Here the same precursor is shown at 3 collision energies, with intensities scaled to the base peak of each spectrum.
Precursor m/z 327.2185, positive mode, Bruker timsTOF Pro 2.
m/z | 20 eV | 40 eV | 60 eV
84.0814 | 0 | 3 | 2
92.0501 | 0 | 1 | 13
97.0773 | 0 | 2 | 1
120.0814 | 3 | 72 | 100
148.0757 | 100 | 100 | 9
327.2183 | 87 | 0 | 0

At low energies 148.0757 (C9H10NO+) dominates the spectrum; 120.0814 (C8H10N+) does so at high energies.
ADDUCT: [M+H]+
FORMULA: C19H26N4O
SMILES: CCc1nccn1C1CCCN(C(=O)CCCc2ccccn2)C1
